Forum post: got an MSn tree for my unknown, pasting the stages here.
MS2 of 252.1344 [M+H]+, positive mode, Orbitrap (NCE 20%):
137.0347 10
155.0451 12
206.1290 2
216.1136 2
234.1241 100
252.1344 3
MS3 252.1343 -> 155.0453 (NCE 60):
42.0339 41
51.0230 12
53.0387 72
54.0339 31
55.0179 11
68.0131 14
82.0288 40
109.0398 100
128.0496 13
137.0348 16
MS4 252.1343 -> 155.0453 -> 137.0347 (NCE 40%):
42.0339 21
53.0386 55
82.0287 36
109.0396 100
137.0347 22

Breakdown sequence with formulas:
C12H18N3O3+ -(C6H11N)-> C6H7N2O3+ -(H2O)-> C6H5N2O2+
Identify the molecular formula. C12H17N3O3. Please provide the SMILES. CC1CCN(C(=O)c2c(C(=O)O)cnn2C)CC1.
